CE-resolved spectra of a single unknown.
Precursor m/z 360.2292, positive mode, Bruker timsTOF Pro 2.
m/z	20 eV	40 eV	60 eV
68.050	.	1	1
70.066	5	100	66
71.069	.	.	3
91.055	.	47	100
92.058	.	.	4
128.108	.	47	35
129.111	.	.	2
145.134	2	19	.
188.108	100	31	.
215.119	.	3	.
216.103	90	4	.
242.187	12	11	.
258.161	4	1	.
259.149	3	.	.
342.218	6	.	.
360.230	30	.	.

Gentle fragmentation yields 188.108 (C12H14NO+) as the main ion, while stronger fragmentation makes 91.055 (C7H7+) the main ion.
Ion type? [M+H]+. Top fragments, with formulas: 242.187 C12H24N3O2+, 216.103 C13H14NO2+, 188.108 C12H14NO+, 145.134 C7H17N2O+, 128.108 C7H14NO+, 91.055 C7H7+, 70.066 C4H8N+. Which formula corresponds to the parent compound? C20H29N3O3. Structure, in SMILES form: CC(C)(C)C(=O)NCCNC(=O)C1CCCN1C(=O)Cc1ccccc1. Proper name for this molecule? 2,2-dimethyl-N-(2-{[1-(2-phenylacetyl)pyrrolidin-2-yl]formamido}ethyl)propanamide.
